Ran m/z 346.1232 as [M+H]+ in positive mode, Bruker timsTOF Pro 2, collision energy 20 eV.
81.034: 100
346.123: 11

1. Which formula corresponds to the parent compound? C17H19N3O3S
2. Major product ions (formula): 81.034 C5H5O+
3. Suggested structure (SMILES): c1coc(Cn2c(SCC3CCOCC3)nnc2-c2ccco2)c1
